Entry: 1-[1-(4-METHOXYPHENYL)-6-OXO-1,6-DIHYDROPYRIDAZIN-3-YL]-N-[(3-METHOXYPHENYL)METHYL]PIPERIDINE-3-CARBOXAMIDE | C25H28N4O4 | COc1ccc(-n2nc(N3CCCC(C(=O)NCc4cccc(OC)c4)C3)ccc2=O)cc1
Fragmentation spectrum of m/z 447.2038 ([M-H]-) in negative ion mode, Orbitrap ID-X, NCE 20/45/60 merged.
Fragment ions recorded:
Peak m/z: 107.037 186.043 201.069 216.077 218.119 242.094 447.203
Relative intensity: 21 17 9 12 56 62 100
ion: - [C10H6N2O2-] - [C11H10N3O2-] [C13H16NO2-] [C13H12N3O2-] [C25H27N4O4-]
